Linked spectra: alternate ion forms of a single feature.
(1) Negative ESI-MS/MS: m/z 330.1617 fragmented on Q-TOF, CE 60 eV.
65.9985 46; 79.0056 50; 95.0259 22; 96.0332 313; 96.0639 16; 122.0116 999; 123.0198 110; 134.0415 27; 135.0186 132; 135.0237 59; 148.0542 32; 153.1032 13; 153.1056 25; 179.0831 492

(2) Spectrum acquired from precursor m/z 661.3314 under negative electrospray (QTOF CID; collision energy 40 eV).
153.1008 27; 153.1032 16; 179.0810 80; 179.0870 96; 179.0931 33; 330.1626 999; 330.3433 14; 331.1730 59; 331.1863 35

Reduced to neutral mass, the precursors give 331.1690 from 330.1617 as [M-H]-, 331.1693 from 661.3314 as [2M-H]-.
formula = C18H22FN3O2
fragments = from the [M-H]- precursor, 179.0831 C9H11N2O2-; 135.0186 C6H3N2O2-; 123.0198 C5H3N2O2-; 122.0116 C5H2N2O2-; 96.0332 C4H4N2O-
smiles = CC(C)Cn1[nH]c(CC(=O)N2CCc3ccc(F)cc3C2)cc1=O
